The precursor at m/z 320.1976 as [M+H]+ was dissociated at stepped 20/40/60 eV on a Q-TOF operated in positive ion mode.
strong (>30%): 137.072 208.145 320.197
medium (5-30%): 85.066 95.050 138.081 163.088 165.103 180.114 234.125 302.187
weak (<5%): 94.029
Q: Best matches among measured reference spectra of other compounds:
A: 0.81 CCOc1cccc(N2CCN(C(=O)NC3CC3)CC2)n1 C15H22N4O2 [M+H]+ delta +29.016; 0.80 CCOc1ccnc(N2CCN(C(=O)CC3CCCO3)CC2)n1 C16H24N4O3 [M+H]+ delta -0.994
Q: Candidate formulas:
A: C17H25N3O3 (+2.3 ppm), C16H30ClNO3 (-3.4 ppm), C17H28ClF2N (+7.8 ppm); 17 CHNOPSFCl formulas within 10 ppm
Q: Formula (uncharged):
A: C17H25N3O3
Q: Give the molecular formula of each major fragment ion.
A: 302.187 C17H24N3O2+, 208.145 C11H18N3O+, 165.103 C9H13N2O+, 137.072 C7H9N2O+, 95.050 C6H7O+
Q: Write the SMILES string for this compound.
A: CCOc1cccc(N2CCN(C(=O)C3(O)CCCC3)CC2)n1
